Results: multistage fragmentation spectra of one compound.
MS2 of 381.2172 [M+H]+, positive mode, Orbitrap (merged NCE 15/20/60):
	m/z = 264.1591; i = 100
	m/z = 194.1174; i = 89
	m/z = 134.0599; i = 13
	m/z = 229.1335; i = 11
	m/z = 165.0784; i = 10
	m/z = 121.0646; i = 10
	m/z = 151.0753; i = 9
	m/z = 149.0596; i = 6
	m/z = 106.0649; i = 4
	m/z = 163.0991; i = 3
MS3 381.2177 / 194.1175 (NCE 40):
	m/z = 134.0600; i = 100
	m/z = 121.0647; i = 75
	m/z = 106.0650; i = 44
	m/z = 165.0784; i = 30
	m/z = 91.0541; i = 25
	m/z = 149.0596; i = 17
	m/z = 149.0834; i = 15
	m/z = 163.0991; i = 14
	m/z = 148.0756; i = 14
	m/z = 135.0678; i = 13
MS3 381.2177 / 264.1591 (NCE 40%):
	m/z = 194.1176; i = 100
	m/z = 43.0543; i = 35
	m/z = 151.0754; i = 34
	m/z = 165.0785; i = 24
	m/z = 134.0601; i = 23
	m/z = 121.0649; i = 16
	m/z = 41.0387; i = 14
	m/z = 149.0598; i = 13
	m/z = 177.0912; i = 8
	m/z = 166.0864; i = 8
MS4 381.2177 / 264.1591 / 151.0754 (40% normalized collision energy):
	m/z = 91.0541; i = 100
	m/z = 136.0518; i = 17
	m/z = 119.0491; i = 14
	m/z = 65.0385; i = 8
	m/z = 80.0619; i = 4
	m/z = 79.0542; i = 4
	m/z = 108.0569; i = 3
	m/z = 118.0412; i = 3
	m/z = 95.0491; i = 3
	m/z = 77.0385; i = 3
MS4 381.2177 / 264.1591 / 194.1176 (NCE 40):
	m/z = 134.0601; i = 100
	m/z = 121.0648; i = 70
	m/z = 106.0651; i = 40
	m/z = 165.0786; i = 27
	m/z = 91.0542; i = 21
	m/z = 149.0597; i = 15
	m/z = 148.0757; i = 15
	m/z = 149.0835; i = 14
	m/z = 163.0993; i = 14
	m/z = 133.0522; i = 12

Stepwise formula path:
C23H29N2O3+, minus C12H13NO gives C11H16NO2+
C23H29N2O3+, minus C8H7N gives C15H22NO3+, minus C6H11NO gives C9H11O2+
C23H29N2O3+, minus C8H7N gives C15H22NO3+, minus C4H6O gives C11H16NO2+
1. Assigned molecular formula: C23H28N2O3
2. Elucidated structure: CCOc1ccc(C(CNC(=O)C(C)C)c2c[nH]c3ccccc23)cc1OC
